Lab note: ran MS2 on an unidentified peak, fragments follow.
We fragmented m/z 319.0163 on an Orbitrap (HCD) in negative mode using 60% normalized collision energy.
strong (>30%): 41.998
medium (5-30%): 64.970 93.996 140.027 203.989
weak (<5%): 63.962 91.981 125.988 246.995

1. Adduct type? [M-H]-
2. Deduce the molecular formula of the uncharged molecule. C11H13ClN2O5S
3. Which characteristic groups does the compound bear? carboxylic acid, amide, sulfonamide, benzene ring, aryl chloride
4. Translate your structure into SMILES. CN(CCC(=O)O)S(=O)(=O)c1cc(Cl)cc(C(N)=O)c1
